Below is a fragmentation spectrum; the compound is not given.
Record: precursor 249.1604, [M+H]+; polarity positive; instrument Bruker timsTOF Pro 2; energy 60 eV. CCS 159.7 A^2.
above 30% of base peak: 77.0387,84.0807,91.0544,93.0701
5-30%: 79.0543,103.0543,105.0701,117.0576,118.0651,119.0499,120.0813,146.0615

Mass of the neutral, [M+H]+ basis: 249.1604 - 1.0073 = 248.1531 Da
For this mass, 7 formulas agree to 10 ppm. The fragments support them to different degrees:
C7H20N8S -0.2 ppm, 27%
C14H20N2O2 +2.6 ppm, 100%
C9H21ClN6 +6.0 ppm, 17%
C7H17FN8O +8.8 ppm, 45%
Consensus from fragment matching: C14H20N2O2 (+2.6 ppm error, RDBE 6).
Product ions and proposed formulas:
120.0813 C8H10N+, loss of C6H11NO2
118.0651 C8H8N+, loss of C6H13NO2
117.0576 C8H7N+, loss of C6H14NO2
105.0701 C8H9+, loss of C6H12N2O2
103.0543 C8H7+, loss of C6H14N2O2
93.0701 C7H9+, loss of C7H12N2O2
91.0544 C7H7+, loss of C7H14N2O2; benzyl/tropylium
84.0807 C5H10N+, loss of C9H11NO2; tetrahydropyridinium (piperidine type)
77.0387 C6H5+, loss of C8H16N2O2; phenyl
Fragment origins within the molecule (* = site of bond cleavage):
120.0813 *Cc1ccccc1CN*
118.0651 *Cc1ccccc1CN*
117.0576 *Cc1ccccc1CN*
105.0701 *Cc1ccccc1C*
The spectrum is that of N-{[2-(hydroxymethyl)phenyl]methyl}piperidine-3-carboxamide, C14H20N2O2, SMILES N(Cc1ccccc1CO)C(=O)C1CCCNC1.
